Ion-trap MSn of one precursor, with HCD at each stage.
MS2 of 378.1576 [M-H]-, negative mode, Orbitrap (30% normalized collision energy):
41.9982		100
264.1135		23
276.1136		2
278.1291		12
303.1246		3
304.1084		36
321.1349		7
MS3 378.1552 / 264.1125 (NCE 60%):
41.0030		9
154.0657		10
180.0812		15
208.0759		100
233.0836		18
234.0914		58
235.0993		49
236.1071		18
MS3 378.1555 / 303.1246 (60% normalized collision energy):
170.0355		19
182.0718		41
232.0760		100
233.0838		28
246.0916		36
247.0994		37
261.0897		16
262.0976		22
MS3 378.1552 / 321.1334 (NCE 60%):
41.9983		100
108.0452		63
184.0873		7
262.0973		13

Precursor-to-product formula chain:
C20H20N5O3-, minus C4H6N2O2 gives C16H14N3O-
C20H20N5O3-, minus C2H5NO2 gives C18H15N4O-
C20H20N5O3-, minus C2H3NO gives C18H17N4O2-
Elemental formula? C20H21N5O3
Compound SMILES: CNC(=O)NC(=O)Cn1c2c(c(=O)n3nc(-c4cccc(C)c4)cc13)CCC2
